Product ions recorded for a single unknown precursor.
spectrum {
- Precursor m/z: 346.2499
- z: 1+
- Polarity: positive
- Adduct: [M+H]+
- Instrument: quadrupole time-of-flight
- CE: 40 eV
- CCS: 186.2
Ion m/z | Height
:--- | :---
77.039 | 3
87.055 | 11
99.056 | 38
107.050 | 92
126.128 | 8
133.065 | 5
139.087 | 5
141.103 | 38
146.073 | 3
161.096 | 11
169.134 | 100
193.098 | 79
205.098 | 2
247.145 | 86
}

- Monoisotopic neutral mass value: 345.2416
- Formula, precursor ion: C20H32N3O2+
- What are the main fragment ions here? 247.145 C14H19N2O2+, 193.098 C10H13N2O2+, 169.134 C9H17N2O+, 107.050 C7H7O+, 99.056 C4H7N2O+
- Interpret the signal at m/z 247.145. C14H19N2O2+
- Single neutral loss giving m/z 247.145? C6H13N
- Diagnostic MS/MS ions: 77.039 = phenyl
- Neutral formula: C20H31N3O2
- DBE: 7
- Key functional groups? phenol; tertiary amine; urea; benzene ring; piperidine
- Which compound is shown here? 1-(cyclopropylmethyl)-1-[(3-hydroxyphenyl)methyl]-3-[2-(2-methylpiperidin-1-yl)ethyl]urea
- Propose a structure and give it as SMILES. CC1CCCCN1CCNC(=O)N(Cc1cccc(O)c1)CC1CC1
